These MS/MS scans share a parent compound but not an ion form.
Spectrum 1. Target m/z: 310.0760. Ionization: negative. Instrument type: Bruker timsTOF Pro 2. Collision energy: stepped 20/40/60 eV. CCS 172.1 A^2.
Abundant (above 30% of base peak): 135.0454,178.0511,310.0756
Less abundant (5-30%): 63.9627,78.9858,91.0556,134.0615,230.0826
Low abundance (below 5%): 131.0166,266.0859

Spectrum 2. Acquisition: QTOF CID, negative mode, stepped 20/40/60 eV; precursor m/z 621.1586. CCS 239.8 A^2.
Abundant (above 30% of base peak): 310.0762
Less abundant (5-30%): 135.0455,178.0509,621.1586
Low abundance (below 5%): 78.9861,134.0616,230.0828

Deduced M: 311.0833 from 310.0760 as [M-H]-, 311.0829 from 621.1586 as [2M-H]-.
Elemental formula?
C14H17NO5S
Which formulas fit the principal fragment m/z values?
from the [M-H]- precursor, 230.0826 C13H12NO3-, 178.0511 C9H8NO3-, 135.0454 C8H7O2-, 134.0615 C8H8NO-, 78.9858 CH3O2S-
Putative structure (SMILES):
CC1(NC(=O)Cc2cccc(C(=O)O)c2)CCS(=O)(=O)C1
Putative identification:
3-{[(3-methyl-1,1-dioxo-1lambda6-thiolan-3-yl)carbamoyl]methyl}benzoic acid
